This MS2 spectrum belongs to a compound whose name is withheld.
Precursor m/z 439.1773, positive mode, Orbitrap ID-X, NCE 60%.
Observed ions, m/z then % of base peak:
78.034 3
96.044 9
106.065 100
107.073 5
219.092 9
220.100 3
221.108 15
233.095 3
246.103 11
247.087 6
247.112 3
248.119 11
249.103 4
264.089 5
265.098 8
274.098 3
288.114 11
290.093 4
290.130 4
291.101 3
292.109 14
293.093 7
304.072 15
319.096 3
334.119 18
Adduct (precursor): [M+H]+
Can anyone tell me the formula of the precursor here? C26H23N4O3+
Looking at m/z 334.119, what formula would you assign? C19H16N3O3+
Which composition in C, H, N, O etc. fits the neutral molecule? C26H22N4O3
How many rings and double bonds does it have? 18
Can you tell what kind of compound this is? Organoheterocyclic compounds > Pyrroles > Substituted pyrroles
Contained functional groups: carboxylic acid; benzene ring; pyridine
Identify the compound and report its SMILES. Cc1noc(C)c1-c1cnc2c(-c3ccc(C(=O)O)cc3)cn(C(C)c3ccccn3)c2c1
